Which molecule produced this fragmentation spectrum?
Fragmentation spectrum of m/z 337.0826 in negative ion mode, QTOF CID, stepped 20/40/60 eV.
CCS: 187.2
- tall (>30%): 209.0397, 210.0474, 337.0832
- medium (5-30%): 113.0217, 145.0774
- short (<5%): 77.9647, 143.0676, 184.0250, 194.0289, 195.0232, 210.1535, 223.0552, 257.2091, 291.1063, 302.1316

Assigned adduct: [M-H]-. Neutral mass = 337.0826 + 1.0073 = 338.0899 Da.
98 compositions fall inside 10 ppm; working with C16H16F2N2O2S (-0.5 ppm; RDBE 9).
How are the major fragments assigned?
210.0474 C9H10N2O2S-, loss of C7H5F2
209.0397 C9H9N2O2S-, loss of C7H6F2
195.0232 C8H7N2O2S-, loss of C8H8F2
194.0289 C9H8NO2S-, loss of C7H7F2N
113.0217 C6H3F2-, loss of C10H12N2O2S
77.9647 NO2S-, loss of C16H15F2N
The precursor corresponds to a C16H16F2N2O2S species with structure NS(=O)(=O)c1ccc2c(c1)N(Cc1cc(F)cc(F)c1)CCC2.
